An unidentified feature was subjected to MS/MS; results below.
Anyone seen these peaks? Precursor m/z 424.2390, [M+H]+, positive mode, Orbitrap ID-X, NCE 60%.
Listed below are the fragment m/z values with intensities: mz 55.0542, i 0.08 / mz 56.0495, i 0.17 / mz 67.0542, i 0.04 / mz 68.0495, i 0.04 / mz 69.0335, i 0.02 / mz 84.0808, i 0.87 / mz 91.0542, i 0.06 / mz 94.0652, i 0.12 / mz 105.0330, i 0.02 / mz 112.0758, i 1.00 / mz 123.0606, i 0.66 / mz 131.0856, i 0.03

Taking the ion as [M+H]+, the neutral mass is 424.2390 - 1.0073 = 423.2317 Da.
34 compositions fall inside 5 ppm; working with C25H30FN3O2 (-1.1 ppm; RDBE 12).
Here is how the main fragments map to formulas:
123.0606 C8H8F+, loss of C17H23N3O2
112.0758 C6H10NO+, loss of C19H21FN2O
94.0652 C6H8N+, loss of C19H23FN2O2
91.0542 C7H7+, loss of C18H24FN3O2; benzyl/tropylium
84.0808 C5H10N+, loss of C20H21FN2O2; tetrahydropyridinium (piperidine type)
68.0495 C4H6N+, loss of C21H25FN2O2
67.0542 C5H7+, loss of C20H24FN3O2
56.0495 C3H6N+, loss of C22H25FN2O2
55.0542 C4H7+, loss of C21H24FN3O2
Structural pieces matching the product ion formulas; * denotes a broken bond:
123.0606 *Cc1ccc(C)c(F)c1
84.0808 *C1CCN(*)CC1
68.0495 *NC1CC(*)C1
55.0542 *C1CC(*)C1
The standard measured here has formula C25H30FN3O2 and structure Cc1ccc(CNC(=O)C2CCN(C(=O)NC3CC(c4ccccc4)C3)CC2)cc1F.
